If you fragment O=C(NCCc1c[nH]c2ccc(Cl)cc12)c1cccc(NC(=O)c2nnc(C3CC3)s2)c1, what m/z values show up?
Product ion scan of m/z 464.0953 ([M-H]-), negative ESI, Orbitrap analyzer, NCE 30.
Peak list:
m/z & norm. int. \\
57.9751 & 28.3 \\
161.0349 & 9.7 \\
338.0696 & 100.0 \\
